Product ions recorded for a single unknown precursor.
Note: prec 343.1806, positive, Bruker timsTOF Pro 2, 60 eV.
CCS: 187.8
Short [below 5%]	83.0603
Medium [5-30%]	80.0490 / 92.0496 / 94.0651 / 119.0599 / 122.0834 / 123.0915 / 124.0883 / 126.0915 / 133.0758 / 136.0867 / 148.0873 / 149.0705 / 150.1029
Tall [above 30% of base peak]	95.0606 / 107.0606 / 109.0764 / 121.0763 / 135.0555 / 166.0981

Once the [M+H]+ adduct is accounted for, M = 343.1806 - 1.0073 = 342.1733 Da.
Taking C15H26N4O3S from the 45 candidates at 10 ppm (+2.2 ppm error, RDBE 5).
The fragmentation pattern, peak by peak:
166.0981 C8H12N3O+, loss of C7H15NO2S
150.1029 C8H12N3+, loss of C7H15NO3S
136.0867 C7H10N3+, loss of C8H17NO3S
135.0555 C7H7N2O+, loss of C8H20N2O2S
122.0834 C7H10N2+, loss of C8H17N2O3S
121.0763 C7H9N2+, loss of C8H18N2O3S
109.0764 C6H9N2+, loss of C9H18N2O3S
107.0606 C6H7N2+, loss of C9H20N2O3S
95.0606 C5H7N2+, loss of C10H20N2O3S
Record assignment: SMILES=CNC(=O)C1CN(S(=O)(=O)CC(C)(C)C)CC1c1cnn(C)c1; formula=C15H26N4O3S
